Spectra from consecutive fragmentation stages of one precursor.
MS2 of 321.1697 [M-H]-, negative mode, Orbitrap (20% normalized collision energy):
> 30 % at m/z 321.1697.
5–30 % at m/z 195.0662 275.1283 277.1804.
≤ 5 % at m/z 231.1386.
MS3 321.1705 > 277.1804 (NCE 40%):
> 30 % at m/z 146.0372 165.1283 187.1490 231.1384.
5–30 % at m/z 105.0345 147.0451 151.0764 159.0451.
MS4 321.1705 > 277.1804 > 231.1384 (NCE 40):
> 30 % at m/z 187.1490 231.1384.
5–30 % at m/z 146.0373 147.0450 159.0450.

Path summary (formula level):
C18H25O5- -(CO2)-> C17H25O3- -(C2H6O)-> C15H19O2-
1. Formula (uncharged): C18H26O5
2. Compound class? Organooxygen compounds / Carbonyl compounds
3. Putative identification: Cytosporone b
4. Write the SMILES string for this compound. CCCCCCCC(=O)c1c(O)cc(O)cc1CC(=O)OCC
